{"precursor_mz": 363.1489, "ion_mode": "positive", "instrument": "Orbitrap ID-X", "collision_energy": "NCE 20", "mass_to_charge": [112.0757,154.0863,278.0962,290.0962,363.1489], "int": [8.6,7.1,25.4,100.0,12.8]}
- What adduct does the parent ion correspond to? [M+H]+
- what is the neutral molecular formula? C17H22N4O3S
- The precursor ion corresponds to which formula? C17H23N4O3S+
- Top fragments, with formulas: 290.0962 C14H16N3O2S+; 278.0962 C13H16N3O2S+; 112.0757 C6H10NO+
- Which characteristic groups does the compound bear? amide, piperidine, thiophene
- SMILES: CCC(=O)NCc1ccc(-c2noc(C3CCN(C(C)=O)CC3)n2)s1
- Annotated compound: N-({5-[5-(1-ACETYLPIPERIDIN-4-YL)-1,2,4-OXADIAZOL-3-YL]THIOPHEN-2-YL}METHYL)PROPANAMIDE
